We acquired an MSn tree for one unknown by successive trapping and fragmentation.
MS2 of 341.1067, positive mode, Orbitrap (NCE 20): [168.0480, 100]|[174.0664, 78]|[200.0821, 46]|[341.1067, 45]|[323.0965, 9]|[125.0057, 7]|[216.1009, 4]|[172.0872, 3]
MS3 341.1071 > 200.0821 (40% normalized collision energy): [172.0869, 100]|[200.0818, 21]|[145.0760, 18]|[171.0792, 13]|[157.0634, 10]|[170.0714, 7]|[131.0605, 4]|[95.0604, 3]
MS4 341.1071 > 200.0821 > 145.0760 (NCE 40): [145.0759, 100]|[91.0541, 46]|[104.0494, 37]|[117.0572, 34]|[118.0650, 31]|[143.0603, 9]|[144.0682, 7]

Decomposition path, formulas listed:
C17H17N4O2S+ -(C6H7NOS)-> C11H10N3O+ -(C2HNO)-> C9H9N2+
Which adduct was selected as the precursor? [M+H]+
Predicted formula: C17H16N4O2S
Annotated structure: Cc1csc(C(=O)NCCn2ccn3nc(-c4ccco4)cc23)c1
